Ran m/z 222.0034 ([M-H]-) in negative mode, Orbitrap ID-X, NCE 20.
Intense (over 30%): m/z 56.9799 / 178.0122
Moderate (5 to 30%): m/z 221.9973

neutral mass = 223.0103
formula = C10H6FNO2S
smiles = O=C(O)c1cnc(-c2ccccc2F)s1
